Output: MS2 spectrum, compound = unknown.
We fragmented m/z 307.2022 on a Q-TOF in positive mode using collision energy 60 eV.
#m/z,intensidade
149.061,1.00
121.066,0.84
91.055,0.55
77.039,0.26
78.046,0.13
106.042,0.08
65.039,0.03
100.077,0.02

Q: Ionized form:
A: [M+H]+
Q: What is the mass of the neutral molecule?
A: 306.1943
Q: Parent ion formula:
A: C17H27N2O3+
Q: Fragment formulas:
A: 149.061 C9H9O2+; 121.066 C8H9O+; 91.055 C7H7+
Q: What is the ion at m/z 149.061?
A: C9H9O2+
Q: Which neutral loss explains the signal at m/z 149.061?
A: C8H18N2O
Q: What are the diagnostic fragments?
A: 100.077 = methylene-morpholinium; 77.039 = phenyl
Q: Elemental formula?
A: C17H26N2O3
Q: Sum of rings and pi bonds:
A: 6
Q: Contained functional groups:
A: amide; methoxy; tertiary amine; benzene ring; morpholine
Q: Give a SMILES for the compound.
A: C(CC(C)NC(=O)c1ccc(OC)cc1C)N1CCOCC1
